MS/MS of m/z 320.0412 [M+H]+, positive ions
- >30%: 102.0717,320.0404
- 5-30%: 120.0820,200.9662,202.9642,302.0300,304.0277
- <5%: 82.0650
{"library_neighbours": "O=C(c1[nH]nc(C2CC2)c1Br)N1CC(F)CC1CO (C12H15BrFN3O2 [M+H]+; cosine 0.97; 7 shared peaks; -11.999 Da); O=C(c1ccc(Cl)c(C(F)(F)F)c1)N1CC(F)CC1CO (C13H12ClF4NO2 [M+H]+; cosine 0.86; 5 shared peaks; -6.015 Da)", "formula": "C11H15BrFN3O2", "neutral_losses": "H2O (water) to 302.0300", "rdbe": "5", "groups": "amide, alcohol, pyrrolidine, pyrazole, aryl bromide", "smiles": "CCc1n[nH]c(C(=O)N2CC(F)CC2CO)c1Br", "instrument": "Bruker timsTOF Pro 2", "collision_energy": "20 eV", "ccs": "160.0"}
